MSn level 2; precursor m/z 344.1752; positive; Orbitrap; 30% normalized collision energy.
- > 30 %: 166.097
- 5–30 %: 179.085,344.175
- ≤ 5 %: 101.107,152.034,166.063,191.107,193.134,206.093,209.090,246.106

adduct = [M+H]+
neutral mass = 343.1678
formula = C14H25N5O3S
precursor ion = C14H26N5O3S+
fragments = 179.085 C6H15N2O2S+, 166.097 C8H12N3O+
groups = sulfonamide; urea; pyrazole
smiles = C1CN(C(=O)Nc2c(C)nn(CC)c2C)CCCN1S(C)(=O)=O
